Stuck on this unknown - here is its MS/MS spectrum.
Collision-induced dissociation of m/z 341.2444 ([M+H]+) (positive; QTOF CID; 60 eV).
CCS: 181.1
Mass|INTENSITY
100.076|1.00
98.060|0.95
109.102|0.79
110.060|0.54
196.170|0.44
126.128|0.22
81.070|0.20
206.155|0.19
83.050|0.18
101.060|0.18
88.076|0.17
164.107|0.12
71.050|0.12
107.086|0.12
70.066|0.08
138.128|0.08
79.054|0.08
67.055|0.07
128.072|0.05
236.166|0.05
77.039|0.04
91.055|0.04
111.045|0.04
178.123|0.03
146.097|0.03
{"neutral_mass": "340.2362", "fragments": "109.102 C8H13+; 100.076 C5H10NO+; 98.060 C5H8NO+", "diagnostic_ions": "100.076 = methylene-morpholinium", "formula": "C18H32N2O4", "rdbe": "4", "smiles": "C1CCCC(CNC(=O)C2(O)CCOCC2)(CN2CCOCC2)C1"}
